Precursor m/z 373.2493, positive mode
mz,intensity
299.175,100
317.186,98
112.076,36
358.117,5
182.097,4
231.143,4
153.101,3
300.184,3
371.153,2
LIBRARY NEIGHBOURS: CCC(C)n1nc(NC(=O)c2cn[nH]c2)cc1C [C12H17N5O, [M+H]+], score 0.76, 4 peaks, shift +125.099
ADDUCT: [M+H]+
FORMULA: C22H32N2O3
FRAGMENTS: 317.186 C18H25N2O3+; 299.175 C18H23N2O2+; 112.076 C6H10NO+
NEUTRAL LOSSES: C4H8 (butene) to 317.186
NAME: tert-butyl 4-[2-(2-methylphenyl)pyrrolidine-1-carbonyl]piperidine-1-carboxylate
SMILES: Cc1ccccc1C1CCCN1C(=O)C1CCN(C(=O)OC(C)(C)C)CC1
INSTRUMENT: Bruker timsTOF Pro 2
COLLISION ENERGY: 20 eV
CCS: 197.4
